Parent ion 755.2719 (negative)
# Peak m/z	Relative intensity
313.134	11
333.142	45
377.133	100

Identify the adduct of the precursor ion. [2M-H]-. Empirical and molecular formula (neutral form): C19H20F2N2O4. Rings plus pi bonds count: 10. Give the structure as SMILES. O=C(O)c1coc(CN2C3CCC2CC(O)(Cc2ccc(F)cc2F)C3)n1. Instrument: Bruker timsTOF Pro 2. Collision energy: stepped 20/40/60 eV. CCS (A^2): 262.3.
